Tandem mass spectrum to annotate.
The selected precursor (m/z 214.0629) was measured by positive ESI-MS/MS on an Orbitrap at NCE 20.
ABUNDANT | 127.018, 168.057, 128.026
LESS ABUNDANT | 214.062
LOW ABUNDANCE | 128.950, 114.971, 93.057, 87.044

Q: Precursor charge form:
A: [M+H]+
Q: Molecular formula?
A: C10H12ClNO2
Q: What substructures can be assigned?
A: carboxylic acid, aniline nitrogen, benzene ring, aryl chloride
Q: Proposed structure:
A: CC(C)(Nc1ccc(Cl)cc1)C(=O)O
